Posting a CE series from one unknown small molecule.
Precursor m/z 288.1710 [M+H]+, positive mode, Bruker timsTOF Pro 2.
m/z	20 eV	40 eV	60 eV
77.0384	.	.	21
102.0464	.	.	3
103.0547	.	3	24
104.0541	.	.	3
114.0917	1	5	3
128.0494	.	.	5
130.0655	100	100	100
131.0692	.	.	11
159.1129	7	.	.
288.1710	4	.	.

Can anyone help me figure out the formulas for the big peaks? 130.0655 C9H8N+; 77.0384 C6H5+. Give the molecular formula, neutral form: C16H21N3O2. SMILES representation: COCC1(C(N)=O)CCCN1Cc1cccc2[nH]ccc12.
